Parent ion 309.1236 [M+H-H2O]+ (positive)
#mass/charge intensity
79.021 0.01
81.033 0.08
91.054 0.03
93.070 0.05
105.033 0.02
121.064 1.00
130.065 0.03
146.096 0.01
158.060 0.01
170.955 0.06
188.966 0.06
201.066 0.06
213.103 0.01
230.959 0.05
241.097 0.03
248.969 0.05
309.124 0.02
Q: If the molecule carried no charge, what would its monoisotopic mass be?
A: 326.1267
Q: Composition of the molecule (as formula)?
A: C18H18N2O4
Q: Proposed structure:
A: CC(O)(CNC(=O)c1cc(-c2ccccc2)on1)Cc1ccco1
Q: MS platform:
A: Orbitrap ID-X
Q: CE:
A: NCE 20%
